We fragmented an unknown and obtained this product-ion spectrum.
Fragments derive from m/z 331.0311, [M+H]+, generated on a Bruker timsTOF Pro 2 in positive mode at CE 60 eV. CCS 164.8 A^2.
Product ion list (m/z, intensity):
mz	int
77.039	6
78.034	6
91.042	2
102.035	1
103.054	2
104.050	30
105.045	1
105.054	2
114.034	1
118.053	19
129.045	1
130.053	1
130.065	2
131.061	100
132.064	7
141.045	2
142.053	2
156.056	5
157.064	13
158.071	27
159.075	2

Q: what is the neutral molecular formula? C13H11BrN6
Detected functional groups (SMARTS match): aniline nitrogen, pyridine, pyrazole, pyrimidine, aryl bromide
Translate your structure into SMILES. Brc1cncnc1NCc1cccnc1-n1cccn1
